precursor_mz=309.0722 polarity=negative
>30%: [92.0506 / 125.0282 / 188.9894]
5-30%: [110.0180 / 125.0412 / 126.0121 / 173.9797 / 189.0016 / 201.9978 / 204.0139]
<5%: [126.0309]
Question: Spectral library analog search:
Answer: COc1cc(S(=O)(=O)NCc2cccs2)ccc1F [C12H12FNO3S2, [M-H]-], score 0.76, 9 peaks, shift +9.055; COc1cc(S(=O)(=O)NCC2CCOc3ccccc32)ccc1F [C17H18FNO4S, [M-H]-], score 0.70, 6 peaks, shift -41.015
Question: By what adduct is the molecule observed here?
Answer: [M-H]-
Question: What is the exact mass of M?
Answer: 310.0787
Question: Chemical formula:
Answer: C14H15FN2O3S
Question: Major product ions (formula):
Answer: 125.0412 C7H6FO-, 110.0180 C6H3FO-, 92.0506 C6H6N-
Question: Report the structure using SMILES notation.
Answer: COc1ccc(S(=O)(=O)NCCc2cccnc2)cc1F
Question: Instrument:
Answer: Bruker timsTOF Pro 2
Question: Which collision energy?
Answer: 40 eV
Question: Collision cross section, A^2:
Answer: 179.8
